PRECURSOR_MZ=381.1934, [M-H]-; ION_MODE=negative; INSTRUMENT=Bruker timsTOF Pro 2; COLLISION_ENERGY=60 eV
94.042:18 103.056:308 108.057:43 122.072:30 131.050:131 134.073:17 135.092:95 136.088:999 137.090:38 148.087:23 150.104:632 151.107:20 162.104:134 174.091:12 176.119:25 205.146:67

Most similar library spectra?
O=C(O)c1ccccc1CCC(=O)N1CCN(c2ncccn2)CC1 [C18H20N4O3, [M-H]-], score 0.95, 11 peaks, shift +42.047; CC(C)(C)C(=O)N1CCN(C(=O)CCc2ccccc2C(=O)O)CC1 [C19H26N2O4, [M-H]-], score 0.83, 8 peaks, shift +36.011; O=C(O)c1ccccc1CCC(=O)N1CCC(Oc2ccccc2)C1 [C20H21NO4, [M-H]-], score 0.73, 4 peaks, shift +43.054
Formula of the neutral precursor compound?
C21H26N4O3
Neutral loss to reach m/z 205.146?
C10H8O3
Canonical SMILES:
CC(C)c1ccnc(N2CCN(C(=O)CCc3ccccc3C(=O)O)CC2)n1
